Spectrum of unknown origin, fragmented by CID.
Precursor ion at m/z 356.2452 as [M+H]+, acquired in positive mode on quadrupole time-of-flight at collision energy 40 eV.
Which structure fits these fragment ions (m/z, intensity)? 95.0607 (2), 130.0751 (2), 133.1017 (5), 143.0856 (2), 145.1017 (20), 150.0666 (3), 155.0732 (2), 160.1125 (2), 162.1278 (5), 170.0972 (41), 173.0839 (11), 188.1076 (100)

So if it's [M+H]+, the molecule itself is 356.2452 - 1.0073 = 355.2379 Da.
At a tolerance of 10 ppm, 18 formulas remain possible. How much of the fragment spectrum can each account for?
C12H31ClFN9 +1.2 ppm, 52%
C17H30FN5O2 -1.2 ppm, 26%
C20H29N5O +2.0 ppm, 99%
C18H34N3O2P -2.6 ppm, 26%
Given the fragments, C20H29N5O is the most plausible formula (+2.0 ppm; RDBE 9).
Assigned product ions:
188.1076 C12H14NO+, loss of C8H16N4
173.0839 C9H9N4+, loss of C11H21NO
170.0972 C12H12N+, loss of C8H18N4O
162.1278 C11H16N+, loss of C9H14N4O
145.1017 C11H13+, loss of C9H17N5O
133.1017 C10H13+, loss of C10H17N5O
Pretty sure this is Cc1cc(C)c2c(c1)CCN(C(=O)NCC(c1cnn(C)c1)N(C)C)C2 - formula checks out as C20H29N5O.
